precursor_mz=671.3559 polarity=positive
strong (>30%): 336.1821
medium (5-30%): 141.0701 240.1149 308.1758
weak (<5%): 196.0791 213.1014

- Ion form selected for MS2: [2M+H]+
- MolecularFormula: C19H21N5O
- Key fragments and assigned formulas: 336.1821 C19H22N5O+, 141.0701 C11H9+
- Any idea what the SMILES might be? O=C(Cn1cnnn1)N(Cc1cccc2ccccc12)C1CCCC1
- Instrument: Bruker timsTOF Pro 2
- Which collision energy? 20 eV
- Collision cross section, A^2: 277.1
